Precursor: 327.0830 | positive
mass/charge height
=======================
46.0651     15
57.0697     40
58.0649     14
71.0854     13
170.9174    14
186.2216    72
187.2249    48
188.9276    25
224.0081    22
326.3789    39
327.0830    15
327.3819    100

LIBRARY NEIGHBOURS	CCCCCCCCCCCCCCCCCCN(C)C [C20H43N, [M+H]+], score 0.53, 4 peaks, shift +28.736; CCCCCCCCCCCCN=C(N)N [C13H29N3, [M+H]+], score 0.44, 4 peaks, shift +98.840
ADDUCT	[M+Na]+
FORMULA	C16H16O6
FRAGMENTS	224.0081 C11H5NaO4+, 71.0854 C5H11+, 57.0697 C4H9+
CLASS	Furanocoumarins
NP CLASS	Shikimates and Phenylpropanoids; Coumarins; Furocoumarins
SMILES	c12ccoc1c(OCC(O)C(C)(C)O)c1oc(=O)ccc1c2
NAME	Heraclenol
INSTRUMENT	Orbitrap ID-X
COLLISION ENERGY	NCE 45
